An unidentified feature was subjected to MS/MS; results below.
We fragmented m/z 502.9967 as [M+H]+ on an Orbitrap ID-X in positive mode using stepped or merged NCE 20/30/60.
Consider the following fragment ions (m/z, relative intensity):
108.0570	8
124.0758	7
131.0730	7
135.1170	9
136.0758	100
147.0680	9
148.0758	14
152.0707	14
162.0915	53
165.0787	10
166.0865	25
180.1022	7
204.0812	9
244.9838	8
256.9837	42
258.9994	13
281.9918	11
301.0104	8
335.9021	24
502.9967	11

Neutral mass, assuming [M+H]+: 502.9967 - 1.0073 = 501.9894 Da.
Allowing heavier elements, C22H20Br2N2O2 fits at +0.5 ppm (RDBE 13).
Working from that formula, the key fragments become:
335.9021 C13H8Br2N+, loss of C9H13NO2
256.9837 C13H8BrN+, loss of C9H13BrNO2
166.0865 C9H12NO2+, loss of C13H9Br2N
162.0915 C10H12NO+, loss of C12H9Br2NO
136.0758 C8H10NO+, loss of C14H11Br2NO
The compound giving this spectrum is P7C3-OMe, C22H20Br2N2O2, SMILES COc1cccc(NCC(O)Cn2c3ccc(Br)cc3c3cc(Br)ccc32)c1.
